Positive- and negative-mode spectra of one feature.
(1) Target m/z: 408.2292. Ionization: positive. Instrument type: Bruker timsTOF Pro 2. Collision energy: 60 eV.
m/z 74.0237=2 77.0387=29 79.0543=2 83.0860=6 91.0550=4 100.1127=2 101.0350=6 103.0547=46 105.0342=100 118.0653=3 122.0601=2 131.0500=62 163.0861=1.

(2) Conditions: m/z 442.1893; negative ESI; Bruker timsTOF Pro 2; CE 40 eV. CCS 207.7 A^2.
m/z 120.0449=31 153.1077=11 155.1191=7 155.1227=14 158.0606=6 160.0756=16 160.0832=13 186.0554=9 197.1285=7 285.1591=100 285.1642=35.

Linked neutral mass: 407.2219 from 408.2292 as [M+H]+; 407.2199 from 442.1893 as [M+Cl]-
Formula: C24H29N3O3
Fragments: from the [M+Cl]- precursor, 285.1591 C17H21N2O2-, 197.1285 C10H17N2O2-, 186.0554 C11H8NO2-, 160.0756 C10H10NO-, 120.0449 C7H6NO-
Smiles: O=C(CC(NC(=O)c1ccccc1)c1ccccc1)NCC(=O)NC1CCCCC1
